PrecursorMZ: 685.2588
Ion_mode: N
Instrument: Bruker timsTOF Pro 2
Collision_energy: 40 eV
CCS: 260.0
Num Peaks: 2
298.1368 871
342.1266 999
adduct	[2M-H]-
formula	C18H18FN3O3
precursor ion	C36H35F2N6O6-
